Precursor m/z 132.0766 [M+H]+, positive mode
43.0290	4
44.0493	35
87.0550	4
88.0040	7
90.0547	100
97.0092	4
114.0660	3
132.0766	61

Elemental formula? C4H9N3O2
What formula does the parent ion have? C4H10N3O2+
What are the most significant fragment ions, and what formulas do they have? 90.0547 C3H8NO2+; 44.0493 C2H6N+; 43.0290 CH3N2+
How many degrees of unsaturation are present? 2
Please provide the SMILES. N(C)(CC(=O)O)C(=N)N
What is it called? creatine
Which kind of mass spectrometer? Orbitrap ID-X
Which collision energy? NCE 20
